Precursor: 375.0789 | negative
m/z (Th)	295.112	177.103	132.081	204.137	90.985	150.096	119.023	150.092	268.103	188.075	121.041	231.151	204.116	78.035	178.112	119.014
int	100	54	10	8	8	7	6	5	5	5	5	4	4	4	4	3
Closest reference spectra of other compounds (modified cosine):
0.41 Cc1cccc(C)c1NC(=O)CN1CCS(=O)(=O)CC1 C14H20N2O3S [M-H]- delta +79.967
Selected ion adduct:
[M+Cl]-
Uncharged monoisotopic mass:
340.1093
Predicted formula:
C15H20N2O5S
Assigned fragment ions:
295.112 C14H19N2O3S-; 231.151 C14H19N2O-; 188.075 C8H14NO2S-; 177.103 C10H13N2O-; 150.096 C6H16NOS-; 121.041 C6H5N2O-; 90.985 C2H3O2S-; 78.035 C5H4N-
Assign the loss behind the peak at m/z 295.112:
CHClO2
Number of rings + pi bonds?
7
Structural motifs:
carboxylic acid; amide; sulfone; pyridine
Top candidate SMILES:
OC(=O)c1ccc(C(=O)N(CCCC)C2CCS(=O)(=O)C2)cn1
Which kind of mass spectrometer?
Bruker timsTOF Pro 2
CE:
40 eV
Collision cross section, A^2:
181.1
